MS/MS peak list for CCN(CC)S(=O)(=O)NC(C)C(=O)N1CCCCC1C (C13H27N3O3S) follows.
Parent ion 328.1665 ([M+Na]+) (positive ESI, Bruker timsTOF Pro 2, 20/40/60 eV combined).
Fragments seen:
pk 255.0785 1.00 / pk 227.0831 0.91 / pk 328.1674 0.61 / pk 175.1213 0.08 / pk 215.0627 0.05 / pk 121.0323 0.03
Ion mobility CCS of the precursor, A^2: 178.1
